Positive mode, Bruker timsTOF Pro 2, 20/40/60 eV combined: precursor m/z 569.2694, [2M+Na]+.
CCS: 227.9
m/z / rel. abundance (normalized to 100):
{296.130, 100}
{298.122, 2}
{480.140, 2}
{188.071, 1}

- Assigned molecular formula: C13H23NO3S
- Major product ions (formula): 296.130 C13H23NNaO3S+
- Predicted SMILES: O=S(=O)(CC1CCC1)N1CCCC1C1CCCO1
